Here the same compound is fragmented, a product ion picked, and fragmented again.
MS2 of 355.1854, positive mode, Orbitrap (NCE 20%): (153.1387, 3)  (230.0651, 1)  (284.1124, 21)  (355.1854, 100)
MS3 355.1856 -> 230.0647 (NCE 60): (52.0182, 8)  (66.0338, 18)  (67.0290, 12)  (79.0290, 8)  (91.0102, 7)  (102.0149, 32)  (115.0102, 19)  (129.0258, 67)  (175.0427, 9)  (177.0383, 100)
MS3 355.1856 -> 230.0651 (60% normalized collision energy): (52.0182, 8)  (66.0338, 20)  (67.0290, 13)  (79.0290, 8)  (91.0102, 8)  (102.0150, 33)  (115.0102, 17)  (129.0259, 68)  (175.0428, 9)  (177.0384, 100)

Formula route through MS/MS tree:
C16H22F3N6+ -(C8H15N)-> C8H7F3N5+
C16H22F3N6+ -(C8H15N)-> C8H7F3N5+
Adduct	[M+H]+
Formula	C16H21F3N6
Smiles	n1c(C)cc(N2CCCC(N3CCCC3)C2)n2nc(C(F)(F)F)nc12
